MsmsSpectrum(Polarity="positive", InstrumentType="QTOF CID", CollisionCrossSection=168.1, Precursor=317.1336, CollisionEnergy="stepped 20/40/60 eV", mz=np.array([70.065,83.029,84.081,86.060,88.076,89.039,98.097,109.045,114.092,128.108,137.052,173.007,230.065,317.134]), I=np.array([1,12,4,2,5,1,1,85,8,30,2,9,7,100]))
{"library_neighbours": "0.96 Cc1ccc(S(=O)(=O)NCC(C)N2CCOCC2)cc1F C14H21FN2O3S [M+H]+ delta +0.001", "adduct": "[M+H]+", "neutral_mass": "316.1257", "candidate_formulas": "C14H19ClF2N4 (-1.0 ppm), C14H21FN2O3S (+2.0 ppm), C17H17F5 (+4.1 ppm), C12H18F2N6S (-5.8 ppm), C13H24Cl2F2N2 (-6.8 ppm); 51 CHNOPSFCl formulas within 10 ppm", "formula": "C14H21FN2O3S", "fragments": "230.065 C10H13FNO2S+, 173.007 C7H6FO2S+, 128.108 C7H14NO+, 114.092 C6H12NO+, 109.045 C7H6F+", "smiles": "C1CN(C(C)CNS(=O)(=O)c2cc(F)ccc2C)CCO1"}
